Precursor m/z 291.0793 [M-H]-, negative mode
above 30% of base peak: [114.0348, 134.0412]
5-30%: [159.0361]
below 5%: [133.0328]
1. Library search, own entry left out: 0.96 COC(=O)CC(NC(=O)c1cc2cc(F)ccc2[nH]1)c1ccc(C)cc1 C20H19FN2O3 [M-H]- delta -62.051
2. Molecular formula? C14H13FN2O4
3. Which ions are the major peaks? 159.0361 C9H4FN2-; 134.0412 C8H5FN-; 114.0348 C8H4N-
4. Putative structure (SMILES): O=C(O)C1CN(C(=O)c2cc3c(F)cccc3[nH]2)CCO1
5. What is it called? 4-(4-fluoro-1H-indole-2-carbonyl)morpholine-2-carboxylic acid
6. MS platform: Bruker timsTOF Pro 2
7. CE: 60 eV
8. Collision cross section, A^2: 162.7
